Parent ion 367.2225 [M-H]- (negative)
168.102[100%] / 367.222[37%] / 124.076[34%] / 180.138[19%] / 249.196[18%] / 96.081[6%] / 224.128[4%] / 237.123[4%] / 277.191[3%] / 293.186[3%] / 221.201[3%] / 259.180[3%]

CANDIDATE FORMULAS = C20H33FN2OS (0.0 ppm), C17H31F3N2O3 (+3.0 ppm), C19H32N2O5 (-3.7 ppm), C13H30F2N8S (+4.2 ppm), C19H38ClFOS (-4.9 ppm); 20 CHNOPSFCl formulas within 5 ppm
FORMULA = C19H32N2O5
FRAGMENTS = 249.196 C15H25N2O-, 237.123 C12H17N2O3-, 224.128 C12H18NO3-, 180.138 C11H18NO-, 168.102 C9H14NO2-, 124.076 C7H10NO-, 96.081 C6H10N-
NAME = Perindopril
SMILES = CCCC(NC(C)C(=O)N1C(C(=O)O)CC2CCCCC21)C(=O)OCC
INSTRUMENT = Orbitrap ID-X
COLLISION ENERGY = NCE 30%
